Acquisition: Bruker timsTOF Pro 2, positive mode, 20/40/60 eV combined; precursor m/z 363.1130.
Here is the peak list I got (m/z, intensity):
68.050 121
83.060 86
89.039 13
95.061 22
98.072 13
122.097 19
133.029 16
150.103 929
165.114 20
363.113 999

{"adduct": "[M+H]+", "formula": "C16H18N4O4S", "smiles": "c12ccc(S(=O)(=O)NC3CCCn4nc(CC)nc43)cc1C(=O)OC2", "name": "N-{2-ethyl-5H,6H,7H,8H-[1,2,4]triazolo[1,5-a]pyridin-8-yl}-3-oxo-1,3-dihydro-2-benzofuran-5-sulfonamide"}
